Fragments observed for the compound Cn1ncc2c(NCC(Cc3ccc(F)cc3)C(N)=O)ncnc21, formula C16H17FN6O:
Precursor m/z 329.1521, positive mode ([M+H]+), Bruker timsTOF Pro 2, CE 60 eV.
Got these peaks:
70.995 9
78.034 5
83.029 3
104.050 9
106.040 2
108.056 3
109.045 46 C7H6F+
115.055 80 C9H7+
133.051 100 C6H5N4+
135.061 42 C9H8F+
150.078 19
162.078 44
174.038 19
Collision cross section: 175.1
